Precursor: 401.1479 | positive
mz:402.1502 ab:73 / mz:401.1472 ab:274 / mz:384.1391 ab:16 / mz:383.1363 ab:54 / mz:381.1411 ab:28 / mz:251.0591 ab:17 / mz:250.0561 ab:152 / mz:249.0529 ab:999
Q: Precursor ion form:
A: [M+H]+
Q: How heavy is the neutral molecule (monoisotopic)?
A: 400.1399
Q: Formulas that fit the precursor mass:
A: C22H19F3N2O2 (+1.9 ppm), C16H30ClO7P (-2.9 ppm), C19H23ClF6 (+3.4 ppm), C11H22ClFN8O5 (+5.1 ppm), C15H24F3N2O5P (+7.8 ppm); 154 CHNOPSFCl formulas within 10 ppm
Q: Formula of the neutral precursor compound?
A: C22H19F3N2O2
Q: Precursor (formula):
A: C22H20F3N2O2+
Q: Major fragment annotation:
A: 383.1363 C22H18F3N2O+; 249.0529 C14H8F3O+
Q: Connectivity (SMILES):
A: O=C(NCc1noc2c1CCCC2)c1ccccc1-c1ccc(C(F)(F)F)cc1
Q: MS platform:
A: Bruker timsTOF Pro 2
Q: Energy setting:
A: 20 eV
Q: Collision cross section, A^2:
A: 186.9
